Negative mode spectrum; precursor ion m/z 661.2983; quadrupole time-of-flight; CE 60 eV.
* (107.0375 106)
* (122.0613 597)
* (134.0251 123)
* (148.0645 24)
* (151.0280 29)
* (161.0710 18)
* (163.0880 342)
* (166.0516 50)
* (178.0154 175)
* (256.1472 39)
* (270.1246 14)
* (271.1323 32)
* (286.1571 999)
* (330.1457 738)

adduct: [2M-H]-
formula: C17H21N3O4
smiles: n1(C)nc(C)c(CCC(=O)Nc2ccc(C(=O)O)c(OC)c2)c1C
